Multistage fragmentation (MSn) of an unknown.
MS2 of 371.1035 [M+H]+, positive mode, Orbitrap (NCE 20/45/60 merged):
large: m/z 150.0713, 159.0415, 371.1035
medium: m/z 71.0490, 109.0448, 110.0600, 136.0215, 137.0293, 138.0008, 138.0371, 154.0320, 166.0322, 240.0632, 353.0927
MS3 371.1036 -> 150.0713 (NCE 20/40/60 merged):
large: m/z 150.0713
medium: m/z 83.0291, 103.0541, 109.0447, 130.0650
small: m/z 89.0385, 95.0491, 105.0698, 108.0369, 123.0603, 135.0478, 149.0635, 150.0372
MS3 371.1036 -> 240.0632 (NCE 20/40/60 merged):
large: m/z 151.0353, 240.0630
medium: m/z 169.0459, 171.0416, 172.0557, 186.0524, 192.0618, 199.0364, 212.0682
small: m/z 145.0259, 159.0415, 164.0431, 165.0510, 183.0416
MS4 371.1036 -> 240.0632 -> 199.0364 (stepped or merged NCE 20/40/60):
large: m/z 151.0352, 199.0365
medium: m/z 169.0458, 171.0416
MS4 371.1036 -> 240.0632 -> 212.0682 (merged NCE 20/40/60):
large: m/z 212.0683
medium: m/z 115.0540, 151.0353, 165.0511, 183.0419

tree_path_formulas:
C17H18F3N2O2S+ -(C8H9F2NO2S)-> C9H9FN+
{"formula": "C17H17F3N2O2S", "smiles": "CN(Cc1ccccc1C(F)(F)F)C(=O)c1cnc(C2CCCO2)s1"}
